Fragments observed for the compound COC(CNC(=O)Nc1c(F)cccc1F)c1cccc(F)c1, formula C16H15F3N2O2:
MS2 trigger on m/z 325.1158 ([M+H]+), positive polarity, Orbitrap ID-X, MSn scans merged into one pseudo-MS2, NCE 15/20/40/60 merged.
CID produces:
Dominant (> 30 %):
118.065 [C8H8N+]; 138.071 [C8H9FN+]; 293.090 [C15H12F3N2O+]
Intermediate (5–30 %):
75.023 [C6H3+]; 91.054 [C7H7+]; 109.045 [C7H6F+]; 121.045 [C8H6F+]; 129.045
Minor (≤ 5 %):
65.038; 101.038 [C8H5+]; 111.060 [C7H8F+]; 117.057 [C8H7N+]; 119.049 [C8H7O+]; 128.030 [C6H4F2N+]; 325.115 [C16H16F3N2O2+]
